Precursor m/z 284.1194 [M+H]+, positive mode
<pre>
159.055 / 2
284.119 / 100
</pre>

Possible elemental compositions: C10H22ClN3O2S (0.0 ppm), C16H14FN3O (+0.1 ppm), C18H18ClN (-2.3 ppm), C19H13N3 (+4.2 ppm), C11H14F5N3 (+4.7 ppm); 9 CHNOPSFCl formulas within 5 ppm
What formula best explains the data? C16H14FN3O
What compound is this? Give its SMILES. c1c(F)ccc(C)c1NC(=O)c1ccc2c(c1)ncn2C
MS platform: Orbitrap ID-X
Collision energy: NCE 20
